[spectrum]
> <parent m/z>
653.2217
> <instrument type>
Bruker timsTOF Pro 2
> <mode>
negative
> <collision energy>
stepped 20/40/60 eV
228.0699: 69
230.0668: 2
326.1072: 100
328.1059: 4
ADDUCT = [2M-H]-
NEUTRAL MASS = 327.1140
FORMULA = C15H21NO5S
NAME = (1s,3s)-3-(N-methyl-4-methoxy-2,6-dimethylbenzenesulfonamido)cyclobutane-1-carboxylic acid
SMILES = COc1cc(C)c(S(=O)(=O)N(C)C2CC(C(=O)O)C2)c(C)c1
